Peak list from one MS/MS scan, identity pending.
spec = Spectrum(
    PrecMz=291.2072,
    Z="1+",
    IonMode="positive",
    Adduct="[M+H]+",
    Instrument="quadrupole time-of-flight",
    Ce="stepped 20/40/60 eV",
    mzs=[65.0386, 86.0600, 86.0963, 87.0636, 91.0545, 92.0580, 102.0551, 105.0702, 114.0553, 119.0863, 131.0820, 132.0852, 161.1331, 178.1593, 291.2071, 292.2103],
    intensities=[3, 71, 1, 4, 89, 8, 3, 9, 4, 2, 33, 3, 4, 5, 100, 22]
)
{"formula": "C17H26N2O2", "smiles": "CCCC(CCc1ccccc1)NC(=O)C1CNCCO1", "name": "N-(1-phenylhexan-3-yl)morpholine-2-carboxamide"}
